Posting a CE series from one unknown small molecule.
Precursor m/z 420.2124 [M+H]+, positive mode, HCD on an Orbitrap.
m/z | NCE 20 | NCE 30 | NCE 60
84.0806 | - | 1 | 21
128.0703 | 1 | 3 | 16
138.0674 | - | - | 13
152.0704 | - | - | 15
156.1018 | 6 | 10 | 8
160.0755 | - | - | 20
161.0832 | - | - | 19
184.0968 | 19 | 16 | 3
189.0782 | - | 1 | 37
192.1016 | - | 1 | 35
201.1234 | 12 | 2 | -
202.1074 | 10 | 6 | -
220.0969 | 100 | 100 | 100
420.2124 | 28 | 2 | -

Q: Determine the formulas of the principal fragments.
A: 220.0969 C12H14NO3+, 201.1234 C9H17N2O3+, 192.1016 C11H14NO2+, 189.0782 C11H11NO2+, 184.0968 C9H14NO3+, 161.0832 C10H11NO+, 160.0755 C10H10NO+, 156.1018 C8H14NO2+
Q: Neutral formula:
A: C21H29N3O6
Q: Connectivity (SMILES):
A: CCOC(=O)C1CCN(C(=O)NC2CC(=O)N(c3ccc(OC)c(OC)c3)C2)CC1
